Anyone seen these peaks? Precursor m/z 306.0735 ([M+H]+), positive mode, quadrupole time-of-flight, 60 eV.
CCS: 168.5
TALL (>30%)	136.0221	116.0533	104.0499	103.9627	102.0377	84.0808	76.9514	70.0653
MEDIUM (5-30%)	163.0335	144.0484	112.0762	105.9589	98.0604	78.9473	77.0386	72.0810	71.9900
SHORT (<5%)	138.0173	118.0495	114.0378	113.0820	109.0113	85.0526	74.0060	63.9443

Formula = C14H15N3OS2
Smiles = O=C(CSc1nc(-c2ccccc2)ns1)N1CCCC1
